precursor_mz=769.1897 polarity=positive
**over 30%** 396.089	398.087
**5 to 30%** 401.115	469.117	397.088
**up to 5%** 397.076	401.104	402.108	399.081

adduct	[2M+Na]+
formula	C19H17ClFN3O2
instrument	Bruker timsTOF Pro 2
collision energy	20 eV
ccs	265.0
